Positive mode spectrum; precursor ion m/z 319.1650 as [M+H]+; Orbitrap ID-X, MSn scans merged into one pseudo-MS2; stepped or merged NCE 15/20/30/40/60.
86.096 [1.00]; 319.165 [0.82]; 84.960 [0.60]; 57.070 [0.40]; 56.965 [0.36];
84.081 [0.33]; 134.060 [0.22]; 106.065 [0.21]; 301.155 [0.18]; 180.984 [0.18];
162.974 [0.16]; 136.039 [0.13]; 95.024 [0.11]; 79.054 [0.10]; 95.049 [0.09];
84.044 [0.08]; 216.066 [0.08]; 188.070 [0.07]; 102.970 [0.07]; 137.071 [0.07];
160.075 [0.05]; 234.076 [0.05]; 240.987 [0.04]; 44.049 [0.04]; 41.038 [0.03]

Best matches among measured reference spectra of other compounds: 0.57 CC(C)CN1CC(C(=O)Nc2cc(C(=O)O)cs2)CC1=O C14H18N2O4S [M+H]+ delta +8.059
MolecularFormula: C17H22N2O4
Interpreted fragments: 301.155 C17H21N2O3+; 136.039 C7H6NO2+; 134.060 C8H8NO+; 106.065 C7H8N+; 95.024 C4H3N2O+; 86.096 C5H12N+; 84.081 C5H10N+; 57.070 C4H9+
Identify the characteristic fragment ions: 57.070 = butyl cation
Molecular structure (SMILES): Cc1ccc(NC(=O)C2CC(=O)N(CC(C)C)C2)cc1C(=O)O
